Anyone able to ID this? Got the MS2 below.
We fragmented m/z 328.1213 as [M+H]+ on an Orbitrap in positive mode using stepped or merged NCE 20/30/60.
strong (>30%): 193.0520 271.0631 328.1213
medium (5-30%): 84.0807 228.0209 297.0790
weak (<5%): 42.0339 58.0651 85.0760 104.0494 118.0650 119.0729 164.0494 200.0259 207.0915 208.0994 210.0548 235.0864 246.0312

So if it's [M+H]+, the molecule itself is 328.1213 - 1.0073 = 327.1140 Da.
formula_candidates=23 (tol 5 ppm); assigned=C18H18ClN3O; error=+0.6 ppm; rdbe=11
Fragment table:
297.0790 C17H14ClN2O+, loss of methylamine (CH5N)
271.0631 C15H12ClN2O+, loss of C3H7N
228.0209 C13H7ClNO+, loss of C5H12N2
193.0520 C10H10ClN2+, loss of C8H9NO
84.0807 C5H10N+, loss of C13H9ClN2O
Substructure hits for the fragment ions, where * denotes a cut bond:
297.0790 *CCN(CC*)C1=Nc2ccccc2Oc2ccc(Cl)cc21
228.0209 *C1=Nc2ccccc2Oc2ccc(Cl)cc21
84.0807 *CCN(C)CC*
Name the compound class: Dibenzoxazepines
Taken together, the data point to loxapine (C18H18ClN3O; CN1CCN(C2=Nc3ccccc3Oc3ccc(Cl)cc32)CC1).
